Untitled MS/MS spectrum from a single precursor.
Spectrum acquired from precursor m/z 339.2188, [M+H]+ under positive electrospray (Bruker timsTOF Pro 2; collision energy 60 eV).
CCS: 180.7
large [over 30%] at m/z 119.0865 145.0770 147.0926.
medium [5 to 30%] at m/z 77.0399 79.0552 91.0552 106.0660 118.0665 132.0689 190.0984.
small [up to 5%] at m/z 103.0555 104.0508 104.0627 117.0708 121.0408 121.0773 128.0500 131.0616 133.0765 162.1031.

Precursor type [M+H]+; M(neutral) = 339.2188 - 1.0073 = 338.2115 Da.
Formula: C20H26N4O, +2.5 ppm, RDBE 10 (one of 24 candidates at 10 ppm).
Annotated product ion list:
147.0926 C9H11N2+, loss of C11H16N2O
145.0770 C9H9N2+, loss of C11H18N2O
119.0865 C9H11+, loss of C11H16N4O
106.0660 C7H8N+, loss of C13H19N3O
77.0399 C6H5+, loss of C14H22N4O; phenyl
Conclusion: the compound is Cc1ncc2c(n1)CCCC2NC(=O)N(C)Cc1c(C)cccc1C, formula C20H26N4O.
